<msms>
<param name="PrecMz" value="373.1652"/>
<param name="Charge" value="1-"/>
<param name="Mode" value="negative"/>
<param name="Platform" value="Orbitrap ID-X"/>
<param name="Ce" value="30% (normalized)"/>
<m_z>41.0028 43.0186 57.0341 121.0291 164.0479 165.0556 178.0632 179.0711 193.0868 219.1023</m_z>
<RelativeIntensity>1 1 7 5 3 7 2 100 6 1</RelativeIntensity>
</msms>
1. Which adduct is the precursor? [M-H]-
2. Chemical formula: C21H26O6
3. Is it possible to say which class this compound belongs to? Phenylpropanoids and polyketides > Diarylheptanoids > Linear diarylheptanoids
4. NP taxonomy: Shikimates and Phenylpropanoids / Diarylheptanoids / Linear diarylheptanoids
5. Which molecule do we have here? (5S)-5-hydroxy-1,7-bis(4-hydroxy-3-methoxyphenyl)heptan-3-one
6. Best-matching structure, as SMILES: COc1cc(CCC(=O)CC(O)CCc2ccc(O)c(OC)c2)ccc1O
